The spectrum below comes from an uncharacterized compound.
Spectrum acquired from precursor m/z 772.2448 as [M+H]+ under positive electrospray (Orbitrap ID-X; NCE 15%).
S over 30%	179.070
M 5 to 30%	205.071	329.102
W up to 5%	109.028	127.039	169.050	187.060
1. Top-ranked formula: C37H41NO17
2. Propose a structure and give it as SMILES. COc1cc(C)c(C(=O)Oc2cc(C)c(C(=O)Oc3cc(C)c(C(=O)NC(C)C(=O)O)c(O)c3)c(OC3OC(CO)C(O)C(O)C3OC(C)=O)c2)c(OC)c1
3. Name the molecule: Amidepsine H
